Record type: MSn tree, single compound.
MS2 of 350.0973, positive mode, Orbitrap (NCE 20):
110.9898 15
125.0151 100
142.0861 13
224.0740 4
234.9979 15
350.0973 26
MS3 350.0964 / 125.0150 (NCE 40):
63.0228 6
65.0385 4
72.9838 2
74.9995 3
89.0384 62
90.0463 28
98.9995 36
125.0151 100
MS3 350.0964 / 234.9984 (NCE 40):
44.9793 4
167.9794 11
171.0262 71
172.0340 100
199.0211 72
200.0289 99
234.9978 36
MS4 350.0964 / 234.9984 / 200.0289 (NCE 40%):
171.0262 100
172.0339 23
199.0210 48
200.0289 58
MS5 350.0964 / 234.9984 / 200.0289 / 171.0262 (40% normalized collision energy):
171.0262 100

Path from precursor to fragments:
C18H21ClNO2S+, minus C11H15NO2S gives C7H6Cl+
Q: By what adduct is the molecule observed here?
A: [M+H]+
Q: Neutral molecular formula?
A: C18H20ClNO2S
Q: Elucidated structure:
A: O=C(c1ccsc1)N1CCC(COCc2ccc(Cl)cc2)CC1
